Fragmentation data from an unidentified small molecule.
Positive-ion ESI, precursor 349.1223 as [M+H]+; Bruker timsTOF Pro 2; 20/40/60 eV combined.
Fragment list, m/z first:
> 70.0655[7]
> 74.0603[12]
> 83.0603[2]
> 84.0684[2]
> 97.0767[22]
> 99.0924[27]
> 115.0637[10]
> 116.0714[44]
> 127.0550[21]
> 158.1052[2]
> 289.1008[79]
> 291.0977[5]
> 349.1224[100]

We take [M+H]+, so the intact neutral weighs 349.1223 - 1.0073 = 348.1150 Da.
91 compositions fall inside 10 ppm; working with C17H20N2O4S (+1.9 ppm; RDBE 9).
Can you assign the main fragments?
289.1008 C15H17N2O2S+, loss of acetic acid (C2H4O2)
127.0550 C10H7+, loss of C7H14N2O4S
116.0714 C5H10NO2+, loss of C12H11NO2S
99.0924 C5H11N2+, loss of C12H10O4S
97.0767 C5H9N2+, loss of C12H12O4S
Annotated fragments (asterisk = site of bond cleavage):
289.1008 *CN1CCN(S(=O)(=O)c2ccc3ccccc3c2)CC1
127.0550 *c1ccc2ccccc2c1
99.0924 *CN1CCN(*)CC1
97.0767 *CN1CCN(*)CC1
Assigned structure O=C(O)CCN1CCN(S(=O)(=O)c2ccc3ccccc3c2)CC1; molecular formula C17H20N2O4S.
